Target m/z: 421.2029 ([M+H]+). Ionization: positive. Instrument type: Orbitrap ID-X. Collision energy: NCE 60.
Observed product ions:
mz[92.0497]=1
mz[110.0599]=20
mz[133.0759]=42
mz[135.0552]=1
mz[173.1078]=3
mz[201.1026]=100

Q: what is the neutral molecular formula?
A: C24H25FN4O2
Q: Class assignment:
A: Organoheterocyclic compounds / Pyridopyrimidines
Q: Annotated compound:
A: Ocaperidone
Q: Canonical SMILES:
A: c1ccc(C)c2nc(C)c(CCN3CCC(c4noc5cc(F)ccc45)CC3)c(=O)n12
